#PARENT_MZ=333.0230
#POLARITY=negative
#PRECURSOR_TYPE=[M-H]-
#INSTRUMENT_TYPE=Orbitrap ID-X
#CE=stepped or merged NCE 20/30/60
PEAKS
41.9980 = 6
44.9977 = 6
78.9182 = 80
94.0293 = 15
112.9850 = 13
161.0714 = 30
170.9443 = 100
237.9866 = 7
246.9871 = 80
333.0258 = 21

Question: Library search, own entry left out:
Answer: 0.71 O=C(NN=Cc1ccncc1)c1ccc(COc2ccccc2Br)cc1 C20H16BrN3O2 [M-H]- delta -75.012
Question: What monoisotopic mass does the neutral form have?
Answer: 334.0317
Question: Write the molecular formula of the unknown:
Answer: C15H15BrN2O2
Question: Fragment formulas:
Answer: 237.9866 C10H9BrNO-; 170.9443 C6H4BrO-; 161.0714 C9H9N2O-; 78.9182 Br-; 41.9980 CNO-
Question: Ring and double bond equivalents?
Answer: 9
Question: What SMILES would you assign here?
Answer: O(c1ccc(Br)cc1)C(C)(C)C(=O)Nc1cccnc1
